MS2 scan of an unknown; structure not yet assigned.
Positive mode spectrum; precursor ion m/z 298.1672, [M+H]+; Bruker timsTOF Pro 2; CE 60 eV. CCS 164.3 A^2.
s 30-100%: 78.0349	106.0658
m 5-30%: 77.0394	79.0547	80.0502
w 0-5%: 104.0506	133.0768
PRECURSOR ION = C16H20N5O+
FRAGMENTS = 106.0658 C7H8N+, 78.0349 C5H4N+, 77.0394 C6H5+
FORMULA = C16H19N5O
RDBE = 10
SMILES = CCc1cccnc1C(=O)N1CCN(c2cnccn2)CC1
